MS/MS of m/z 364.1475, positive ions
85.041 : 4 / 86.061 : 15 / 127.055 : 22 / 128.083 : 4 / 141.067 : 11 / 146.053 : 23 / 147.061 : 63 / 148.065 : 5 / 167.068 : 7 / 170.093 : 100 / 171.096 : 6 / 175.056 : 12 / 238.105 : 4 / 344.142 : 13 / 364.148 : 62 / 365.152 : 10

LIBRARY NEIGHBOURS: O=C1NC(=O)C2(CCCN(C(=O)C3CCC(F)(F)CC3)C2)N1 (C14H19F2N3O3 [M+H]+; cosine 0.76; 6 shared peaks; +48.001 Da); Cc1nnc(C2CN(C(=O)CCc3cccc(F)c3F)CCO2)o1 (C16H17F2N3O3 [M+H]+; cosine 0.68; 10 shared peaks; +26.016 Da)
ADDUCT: [M+H]+
CANDIDATE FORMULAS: C18H19F2N3O3 (+2.1 ppm), C14H23F5NO2P (+4.3 ppm), C13H25F4N3S2 (-6.6 ppm), C17H27Cl2NO3 (+9.4 ppm); 82 CHNOPSFCl formulas within 10 ppm
FORMULA: C18H19F2N3O3
FRAGMENTS: 344.142 C18H19FN3O3+; 238.105 C13H14F2NO+; 167.068 C10H9F2+; 128.083 C5H10N3O+; 127.055 C7H8FO+; 86.061 C4H8NO+; 85.041 C3H5N2O+
SMILES: Cc1nnc(C2CN(C(=O)C3CC(F)(c4cccc(F)c4)C3)CCO2)o1
INSTRUMENT: Bruker timsTOF Pro 2
COLLISION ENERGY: 20/40/60 eV combined
CCS: 182.7
